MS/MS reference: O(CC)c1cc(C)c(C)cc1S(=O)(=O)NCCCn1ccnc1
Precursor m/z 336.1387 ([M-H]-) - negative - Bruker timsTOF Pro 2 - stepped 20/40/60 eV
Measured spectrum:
{"data": [[67.0308,8],[121.0666,22],[136.0535,10],[182.0268,10],[185.0276,10],[200.0378,9],[308.1087,70],[336.1397,100]]}
Collision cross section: 183.0
